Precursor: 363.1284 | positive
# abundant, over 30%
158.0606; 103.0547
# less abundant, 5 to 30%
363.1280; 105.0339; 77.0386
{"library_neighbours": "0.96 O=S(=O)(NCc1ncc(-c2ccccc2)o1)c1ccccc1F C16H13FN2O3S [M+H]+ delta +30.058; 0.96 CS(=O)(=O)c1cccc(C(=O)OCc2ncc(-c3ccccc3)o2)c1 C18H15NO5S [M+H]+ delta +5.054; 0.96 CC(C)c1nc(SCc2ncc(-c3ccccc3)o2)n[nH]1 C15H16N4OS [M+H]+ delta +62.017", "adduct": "[M+H]+", "candidate_formulas": "C11H18F4N4O5 (-0.6 ppm), C20H18N4OS (+2.7 ppm), C12H14N10O4 (+3.2 ppm), C13H19FN4O7 (-7.3 ppm); 106 CHNOPSFCl formulas within 10 ppm", "formula": "C20H18N4OS", "fragments": "158.0606 C10H8NO+, 77.0386 C6H5+", "groups": "thioether, benzene ring", "smiles": "Cc1nnc(SCc2ncc(-c3ccccc3)o2)n1Cc1ccccc1", "instrument": "Bruker timsTOF Pro 2", "collision_energy": "stepped 20/40/60 eV", "ccs": "190.4"}
